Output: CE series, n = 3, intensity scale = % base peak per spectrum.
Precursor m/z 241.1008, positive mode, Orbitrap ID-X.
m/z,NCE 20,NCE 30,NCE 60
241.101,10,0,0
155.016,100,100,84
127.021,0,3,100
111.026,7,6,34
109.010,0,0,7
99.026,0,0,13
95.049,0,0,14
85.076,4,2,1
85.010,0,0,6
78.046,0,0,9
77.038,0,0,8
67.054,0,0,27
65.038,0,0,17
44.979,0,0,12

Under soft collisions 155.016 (C7H7O2S+) leads; under hard collisions 127.021 (C6H7OS+) leads.
Q: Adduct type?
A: [M+H]+
Q: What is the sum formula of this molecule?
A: C11H16N2O2S
Q: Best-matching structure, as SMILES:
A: c1(C)cc(C(=O)O)sc1CN1CCNCC1
